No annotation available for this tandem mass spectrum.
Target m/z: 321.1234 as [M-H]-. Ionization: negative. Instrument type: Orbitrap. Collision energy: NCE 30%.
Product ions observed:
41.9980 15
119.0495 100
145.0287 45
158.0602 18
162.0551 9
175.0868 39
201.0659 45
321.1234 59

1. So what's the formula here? C19H18N2O3
2. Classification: Indoles and derivatives
3. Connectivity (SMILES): O=C(C=Cc1ccc(O)cc1)NCCc1c[nH]c2ccc(O)cc12
4. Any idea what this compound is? N-(p-Coumaroyl) Serotonin
